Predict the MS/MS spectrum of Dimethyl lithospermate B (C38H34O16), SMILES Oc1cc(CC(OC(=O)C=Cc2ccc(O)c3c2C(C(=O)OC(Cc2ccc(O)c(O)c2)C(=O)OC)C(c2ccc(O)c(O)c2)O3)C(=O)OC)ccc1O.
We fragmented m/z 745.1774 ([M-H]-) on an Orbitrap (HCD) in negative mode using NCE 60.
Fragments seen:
Medium (5-30%) | 203.0339 [C11H7O4-], 267.0650 [C16H11O4-]
Tall (above 30% of base peak) | 109.0288 [C6H5O2-], 159.0442 [C10H7O2-], 185.0234 [C11H5O3-], 277.0497 [C17H9O4-], 279.0287 [C16H7O5-], 295.0601 [C17H11O5-]
